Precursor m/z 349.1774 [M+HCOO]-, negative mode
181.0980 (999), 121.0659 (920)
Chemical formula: C17H24N2O3
Assign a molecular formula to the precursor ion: C18H25N2O5-
In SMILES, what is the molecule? Cc1ccc(C)c(OCCC(=O)NCCNC(=O)C2CC2)c1
Instrument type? Bruker timsTOF Pro 2
Which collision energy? 20 eV
Collision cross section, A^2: 189.7
